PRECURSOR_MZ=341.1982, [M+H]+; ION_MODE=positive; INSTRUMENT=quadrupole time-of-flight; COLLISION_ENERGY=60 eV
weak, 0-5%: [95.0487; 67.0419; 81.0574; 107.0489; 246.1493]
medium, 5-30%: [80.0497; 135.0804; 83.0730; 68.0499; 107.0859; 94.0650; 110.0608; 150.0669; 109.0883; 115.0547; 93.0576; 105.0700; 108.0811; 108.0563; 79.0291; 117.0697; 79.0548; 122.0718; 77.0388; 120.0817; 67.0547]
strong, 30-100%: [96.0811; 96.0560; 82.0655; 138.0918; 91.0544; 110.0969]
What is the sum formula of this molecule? C19H24N4O2
Suggested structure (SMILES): Cc1ccc(OCCN2CCC(C(=O)Nc3ncccn3)CC2)cc1
